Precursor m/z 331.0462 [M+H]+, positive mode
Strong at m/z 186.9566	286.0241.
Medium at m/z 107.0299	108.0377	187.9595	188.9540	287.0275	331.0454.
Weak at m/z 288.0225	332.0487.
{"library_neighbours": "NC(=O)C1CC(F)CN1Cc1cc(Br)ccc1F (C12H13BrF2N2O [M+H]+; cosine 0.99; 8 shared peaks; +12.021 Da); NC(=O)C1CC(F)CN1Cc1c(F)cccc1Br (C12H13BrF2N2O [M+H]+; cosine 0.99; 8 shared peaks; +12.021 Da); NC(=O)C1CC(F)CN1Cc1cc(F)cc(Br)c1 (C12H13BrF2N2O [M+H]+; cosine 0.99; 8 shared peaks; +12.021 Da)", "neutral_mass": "330.0379", "formula": "C13H16BrFN2O2", "precursor_ion": "C13H17BrFN2O2+", "groups": "amide, tertiary amine, benzene ring, morpholine, aryl fluoride, aryl bromide", "smiles": "N1(Cc2cc(F)ccc2Br)CCOC(C)C1C(N)=O", "instrument": "Bruker timsTOF Pro 2", "collision_energy": "20/40/60 eV combined", "ccs": "159.3"}
